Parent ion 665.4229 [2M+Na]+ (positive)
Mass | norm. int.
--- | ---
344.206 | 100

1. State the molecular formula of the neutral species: C16H27N5O2
2. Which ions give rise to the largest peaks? 344.206 C16H27N5NaO2+
3. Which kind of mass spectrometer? Bruker timsTOF Pro 2
4. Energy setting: 20 eV
5. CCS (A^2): 250.3
